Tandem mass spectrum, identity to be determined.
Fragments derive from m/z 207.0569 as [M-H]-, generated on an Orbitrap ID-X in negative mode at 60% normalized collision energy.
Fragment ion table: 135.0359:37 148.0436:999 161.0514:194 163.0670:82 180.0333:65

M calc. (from [M-H]-): 207.0569 + 1.0073 = 208.0642 Da
3 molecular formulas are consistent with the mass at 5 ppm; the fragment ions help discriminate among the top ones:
C5H10ClFN6 +1.1 ppm, 0%
C13H8N2O +2.5 ppm, 0%
C10H9FN2O2 -3.0 ppm, 100%
A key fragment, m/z 148.0436, matches C8H5FN2- derived from C10H9FN2O2 and has no counterpart in C13H8N2O.
The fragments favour C10H9FN2O2 (-3.0 ppm; RDBE 7).
Annotated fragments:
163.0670 C9H8FN2-, loss of carbon dioxide (CO2)
161.0514 C9H6FN2-, loss of formic acid (or H2O + CO) (CH2O2)
148.0436 C8H5FN2-, loss of C2H3O2
135.0359 C7H4FN2-, loss of C3H4O2
Product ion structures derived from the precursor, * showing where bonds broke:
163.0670 *CCc1nc2c(F)cccc2[nH]1
161.0514 *CCc1nc2c(F)cccc2[nH]1
148.0436 *Cc1nc2c(F)cccc2[nH]1
135.0359 *c1nc2c(F)cccc2[nH]1
The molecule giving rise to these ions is n1c(CCC(=O)O)[nH]c2cccc(F)c12 (C10H9FN2O2).
